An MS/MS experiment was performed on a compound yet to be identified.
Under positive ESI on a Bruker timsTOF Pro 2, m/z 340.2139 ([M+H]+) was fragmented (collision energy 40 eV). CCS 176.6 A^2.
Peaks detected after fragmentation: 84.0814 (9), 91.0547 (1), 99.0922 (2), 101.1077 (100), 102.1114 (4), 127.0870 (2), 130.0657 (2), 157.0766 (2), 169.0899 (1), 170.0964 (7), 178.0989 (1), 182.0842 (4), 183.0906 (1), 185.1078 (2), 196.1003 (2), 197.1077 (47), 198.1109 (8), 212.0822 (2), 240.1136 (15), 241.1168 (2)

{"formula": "C19H25N5O", "groups": "secondary amine, urea, benzene ring, piperazine, pyrazole", "name": "(3R)-N-{[4-(3-cyclopropyl-1H-pyrazol-1-yl)phenyl]methyl}-3-methylpiperazine-1-carboxamide", "smiles": "CC1CN(C(=O)NCc2ccc(-n3ccc(C4CC4)n3)cc2)CCN1"}
